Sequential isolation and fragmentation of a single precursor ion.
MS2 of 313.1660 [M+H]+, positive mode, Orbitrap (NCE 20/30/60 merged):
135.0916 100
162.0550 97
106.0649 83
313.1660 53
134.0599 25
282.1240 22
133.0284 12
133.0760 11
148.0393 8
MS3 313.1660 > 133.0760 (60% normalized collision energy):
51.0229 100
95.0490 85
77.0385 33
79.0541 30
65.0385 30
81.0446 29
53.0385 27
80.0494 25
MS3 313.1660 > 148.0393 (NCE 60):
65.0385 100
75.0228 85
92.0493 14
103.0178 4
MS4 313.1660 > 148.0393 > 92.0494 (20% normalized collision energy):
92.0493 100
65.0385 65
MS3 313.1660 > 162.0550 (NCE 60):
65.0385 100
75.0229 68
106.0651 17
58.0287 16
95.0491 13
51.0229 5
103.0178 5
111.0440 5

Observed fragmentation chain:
C17H21N4O2+ -(C9H12N2O2)-> C8H9N2+
C17H21N4O2+ -(C9H15N3)-> C8H6NO2+ -(C2O2)-> C6H6N+
C17H21N4O2+ -(C8H13N3)-> C9H8NO2+
Assigned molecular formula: C17H20N4O2. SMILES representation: CNC(=O)c1cccc(C(=O)N2CCCCC2c2ccn[nH]2)c1.
